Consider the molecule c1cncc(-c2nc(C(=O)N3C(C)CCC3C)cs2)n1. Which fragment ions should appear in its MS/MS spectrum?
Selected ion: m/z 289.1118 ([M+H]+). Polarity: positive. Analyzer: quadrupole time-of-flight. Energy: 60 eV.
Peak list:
minor, up to 5%: m/z 84.975, 111.001, 130.041, 192.004
moderate, 5 to 30%: m/z 83.990, 103.030, 107.991, 118.041, 136.001
major, over 30%: m/z 79.029, 123.002, 135.002, 162.013, 190.009
CCS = 164.2
